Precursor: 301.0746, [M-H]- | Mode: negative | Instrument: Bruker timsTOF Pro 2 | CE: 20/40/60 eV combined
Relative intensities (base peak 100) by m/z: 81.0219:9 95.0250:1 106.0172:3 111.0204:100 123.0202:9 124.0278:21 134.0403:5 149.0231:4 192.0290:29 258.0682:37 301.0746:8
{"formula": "C14H11FN4O3", "smiles": "O=c1ccn(Cc2nc(Cc3cccc(F)c3)no2)c(=O)[nH]1"}
